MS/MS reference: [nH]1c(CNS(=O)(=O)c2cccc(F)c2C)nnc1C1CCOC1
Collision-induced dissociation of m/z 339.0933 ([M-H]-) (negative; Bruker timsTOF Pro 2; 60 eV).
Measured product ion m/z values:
ProductMz  rel. int.
63.963     0.025
77.966     0.203
78.974     0.377
79.982     0.113
124.057    1.000
125.041    0.106
188.019    0.515
Ion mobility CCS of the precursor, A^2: 179.8
